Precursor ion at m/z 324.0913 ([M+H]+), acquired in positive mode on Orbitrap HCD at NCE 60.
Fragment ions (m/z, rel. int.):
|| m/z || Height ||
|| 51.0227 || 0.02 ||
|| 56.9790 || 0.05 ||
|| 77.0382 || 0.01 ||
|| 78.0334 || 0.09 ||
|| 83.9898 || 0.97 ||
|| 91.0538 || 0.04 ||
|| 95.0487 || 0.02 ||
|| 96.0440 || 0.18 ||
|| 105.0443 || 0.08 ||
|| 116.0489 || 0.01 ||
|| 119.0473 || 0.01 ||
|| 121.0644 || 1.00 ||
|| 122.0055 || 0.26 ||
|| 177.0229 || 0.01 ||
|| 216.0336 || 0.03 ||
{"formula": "C16H13N5OS", "smiles": "COc1ccc(Cc2nnc3sc(-c4ccccn4)nn23)cc1"}
